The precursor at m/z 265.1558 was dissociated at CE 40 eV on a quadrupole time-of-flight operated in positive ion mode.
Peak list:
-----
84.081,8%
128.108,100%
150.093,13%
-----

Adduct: [M+H]+
Neutral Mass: 264.1474
Precursor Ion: C14H21N2O3+
Fragments: 150.093 C9H12NO+, 128.108 C7H14NO+, 84.081 C5H10N+
Formula: C14H20N2O3
Rdbe: 6
Smiles: CC(C)(C(=O)Nc1ccc(O)cc1)N1CCOCC1
Name: N-(4-hydroxyphenyl)-2-methyl-2-(morpholin-4-yl)propanamide
